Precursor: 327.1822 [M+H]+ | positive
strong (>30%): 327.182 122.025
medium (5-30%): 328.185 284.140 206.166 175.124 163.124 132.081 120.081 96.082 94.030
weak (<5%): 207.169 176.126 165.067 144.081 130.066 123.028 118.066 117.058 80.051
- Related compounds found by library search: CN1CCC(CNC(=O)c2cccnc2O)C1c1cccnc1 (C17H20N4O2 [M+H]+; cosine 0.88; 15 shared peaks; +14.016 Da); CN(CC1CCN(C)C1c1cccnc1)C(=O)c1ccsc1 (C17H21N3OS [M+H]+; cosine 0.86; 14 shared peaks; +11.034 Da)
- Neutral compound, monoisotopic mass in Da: 326.1743
- Formula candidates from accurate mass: C18H22N4O2 (+2.0 ppm), C15H26ClF3N2 (+3.9 ppm), C15H32ClO3P (-8.7 ppm), C12H27ClN4O4 (+8.7 ppm); 33 CHNOPSFCl formulas within 10 ppm
- Best-fit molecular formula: C18H22N4O2
- Fragmentation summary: 284.140 C16H18N3O2+, 206.166 C12H20N3+, 175.124 C11H15N2+, 163.124 C10H15N2+, 132.081 C9H10N+, 122.025 C6H4NO2+, 96.082 C6H10N+, 94.030 C5H4NO+
- Functional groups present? amide, tertiary amine, pyridine, pyrrolidine
- What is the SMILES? CN(CC1CCN(C)C1c1cccnc1)C(=O)c1ccc(O)nc1
- Best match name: 6-hydroxy-N-methyl-N-{[(2R,3S)-1-methyl-2-(pyridin-3-yl)pyrrolidin-3-yl]methyl}pyridine-3-carboxamide
- MS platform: Bruker timsTOF Pro 2
- CE: stepped 20/40/60 eV
- CCS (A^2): 180.7
